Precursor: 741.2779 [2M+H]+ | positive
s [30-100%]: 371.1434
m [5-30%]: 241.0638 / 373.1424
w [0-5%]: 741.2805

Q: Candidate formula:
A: C20H22N2O3S
Q: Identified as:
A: 4-(1,1-dioxo-1lambda6,2-thiazolidin-2-yl)-N-(1-phenylcyclobutyl)benzamide
Q: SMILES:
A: c1(C(=O)NC2(c3ccccc3)CCC2)ccc(N2CCCS2(=O)=O)cc1
Q: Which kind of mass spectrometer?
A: Bruker timsTOF Pro 2
Q: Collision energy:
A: 20 eV
Q: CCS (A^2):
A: 260.5
